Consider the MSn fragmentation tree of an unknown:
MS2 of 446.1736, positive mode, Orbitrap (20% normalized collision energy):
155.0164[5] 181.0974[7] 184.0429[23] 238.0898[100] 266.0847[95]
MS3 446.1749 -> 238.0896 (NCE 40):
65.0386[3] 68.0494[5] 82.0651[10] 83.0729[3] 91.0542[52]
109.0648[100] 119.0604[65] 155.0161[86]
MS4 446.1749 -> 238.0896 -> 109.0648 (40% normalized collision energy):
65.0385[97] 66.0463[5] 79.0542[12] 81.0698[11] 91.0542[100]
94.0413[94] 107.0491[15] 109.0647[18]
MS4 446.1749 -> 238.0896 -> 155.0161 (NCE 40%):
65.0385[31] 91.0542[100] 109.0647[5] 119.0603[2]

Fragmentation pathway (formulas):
C22H28N3O5S+ -(C10H12N2O3)-> C12H16NO2S+ -(C5H9N)-> C7H7O2S+
1. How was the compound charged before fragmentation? [M+H]+
2. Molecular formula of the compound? C22H27N3O5S
3. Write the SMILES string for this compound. CCOC(=O)Nc1ccc(NC(=O)C2CCN(S(=O)(=O)c3ccc(C)cc3)CC2)cc1
